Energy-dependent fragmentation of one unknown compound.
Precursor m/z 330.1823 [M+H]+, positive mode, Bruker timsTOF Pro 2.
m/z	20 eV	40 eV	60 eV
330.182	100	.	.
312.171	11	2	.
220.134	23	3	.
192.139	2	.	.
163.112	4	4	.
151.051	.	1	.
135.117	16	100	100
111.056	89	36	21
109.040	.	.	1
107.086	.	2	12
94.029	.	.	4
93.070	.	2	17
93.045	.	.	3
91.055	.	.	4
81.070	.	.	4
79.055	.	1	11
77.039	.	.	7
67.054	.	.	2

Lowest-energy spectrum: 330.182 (C18H24N3O3+) on top. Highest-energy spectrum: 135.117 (C10H15+) on top.
{"fragments": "312.171 C18H22N3O2+; 220.134 C13H18NO2+; 135.117 C10H15+; 111.056 C5H7N2O+; 107.086 C8H11+; 93.070 C7H9+; 79.055 C6H7+", "formula": "C18H23N3O3", "smiles": "O=C(CNC(=O)C12CC3CC(CC(C3)C1)C2)Nc1ncccc1O"}
